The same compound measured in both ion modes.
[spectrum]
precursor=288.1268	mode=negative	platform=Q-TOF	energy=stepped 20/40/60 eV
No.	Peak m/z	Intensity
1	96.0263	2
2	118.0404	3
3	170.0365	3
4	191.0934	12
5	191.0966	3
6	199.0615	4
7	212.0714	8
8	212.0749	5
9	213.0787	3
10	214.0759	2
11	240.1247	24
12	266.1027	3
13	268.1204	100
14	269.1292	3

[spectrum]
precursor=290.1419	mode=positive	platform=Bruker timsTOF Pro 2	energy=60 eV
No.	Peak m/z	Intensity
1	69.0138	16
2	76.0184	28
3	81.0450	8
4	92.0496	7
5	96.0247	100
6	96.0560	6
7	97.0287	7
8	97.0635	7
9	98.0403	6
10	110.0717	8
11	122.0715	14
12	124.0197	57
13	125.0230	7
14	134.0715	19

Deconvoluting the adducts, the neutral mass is 289.1341 from 288.1268 as [M-H]-, 289.1346 from 290.1419 as [M+H]+.
1. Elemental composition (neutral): C14H16FN5O
2. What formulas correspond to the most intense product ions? from the [M+H]+ precursor, 134.0715 C7H8N3+; 124.0197 C6H3FNO+; 122.0715 C6H8N3+; 96.0247 C5H3FN+; 76.0184 C5H2N+
3. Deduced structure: Cc1nc(C2CCCCN2C(=O)c2ccncc2F)n[nH]1
